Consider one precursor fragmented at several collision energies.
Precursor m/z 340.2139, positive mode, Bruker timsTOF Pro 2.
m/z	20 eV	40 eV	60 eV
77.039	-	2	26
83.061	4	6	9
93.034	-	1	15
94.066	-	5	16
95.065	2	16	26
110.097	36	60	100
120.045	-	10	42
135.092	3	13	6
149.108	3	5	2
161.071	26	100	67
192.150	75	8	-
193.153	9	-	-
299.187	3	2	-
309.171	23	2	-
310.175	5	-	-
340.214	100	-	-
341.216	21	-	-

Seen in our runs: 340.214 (C19H26N5O+) tops the low-energy scan, 110.097 (C7H12N+) tops the high-energy scan.
ADDUCT	[M+H]+
FORMULA	C19H25N5O
SMILES	CN(CC1CCCN(C)C1c1cncn1C)c1nc2ccccc2o1
